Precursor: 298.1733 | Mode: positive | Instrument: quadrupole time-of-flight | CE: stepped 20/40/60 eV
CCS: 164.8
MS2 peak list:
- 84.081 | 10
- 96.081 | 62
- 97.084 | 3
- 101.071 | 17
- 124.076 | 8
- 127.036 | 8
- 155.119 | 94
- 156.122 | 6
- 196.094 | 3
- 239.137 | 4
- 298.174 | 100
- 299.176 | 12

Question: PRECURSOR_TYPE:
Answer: [M+H]+
Question: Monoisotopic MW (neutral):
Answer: 297.1653
Question: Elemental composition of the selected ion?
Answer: C15H22F2N3O+
Question: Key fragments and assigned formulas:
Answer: 155.119 C8H15N2O+, 124.076 C7H10NO+, 101.071 C4H9N2O+, 96.081 C6H10N+, 84.081 C5H10N+
Question: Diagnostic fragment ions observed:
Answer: 84.081 = tetrahydropyridinium (piperidine type)
Question: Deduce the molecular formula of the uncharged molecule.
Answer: C15H21F2N3O
Question: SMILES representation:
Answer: CNC(=O)CN1CCC(NCc2c(F)cccc2F)CC1
